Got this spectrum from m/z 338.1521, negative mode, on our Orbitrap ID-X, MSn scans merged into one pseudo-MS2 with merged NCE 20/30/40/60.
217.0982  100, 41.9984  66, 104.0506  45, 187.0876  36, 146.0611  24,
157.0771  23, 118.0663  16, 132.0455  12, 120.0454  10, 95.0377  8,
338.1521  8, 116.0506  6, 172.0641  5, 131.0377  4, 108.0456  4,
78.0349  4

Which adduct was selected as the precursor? [M-H]-. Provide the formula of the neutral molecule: C19H21N3O3. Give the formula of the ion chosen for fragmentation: C19H20N3O3-. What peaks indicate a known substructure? 41.9984 = cyanate. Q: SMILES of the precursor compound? O=C(NC(Cc1cccnc1)C(=O)NC1CCOC1)c1ccccc1.
